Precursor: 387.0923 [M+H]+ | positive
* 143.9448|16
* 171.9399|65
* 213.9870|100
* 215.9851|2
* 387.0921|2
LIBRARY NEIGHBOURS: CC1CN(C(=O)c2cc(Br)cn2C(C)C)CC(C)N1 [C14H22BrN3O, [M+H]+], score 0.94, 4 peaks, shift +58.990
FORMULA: C16H23BrN2O4
SMILES: CC(C)n1cc(Br)cc1C(=O)N(CCC(=O)O)C1CCOCC1
NAME: 3-{1-[4-bromo-1-(propan-2-yl)-1H-pyrrol-2-yl]-N-(oxan-4-yl)formamido}propanoic acid
INSTRUMENT: Bruker timsTOF Pro 2
COLLISION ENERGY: 20/40/60 eV combined
CCS: 181.2
